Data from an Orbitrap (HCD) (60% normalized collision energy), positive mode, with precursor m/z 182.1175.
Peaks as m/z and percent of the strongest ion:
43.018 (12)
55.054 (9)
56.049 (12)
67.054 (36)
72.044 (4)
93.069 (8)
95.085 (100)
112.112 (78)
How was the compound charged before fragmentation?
[M+H-H2O]+
So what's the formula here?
C10H17NO3
What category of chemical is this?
Carboxylic acids and derivatives
Candidate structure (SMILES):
CC(=O)NC1(C(=O)O)CCC(C)CC1
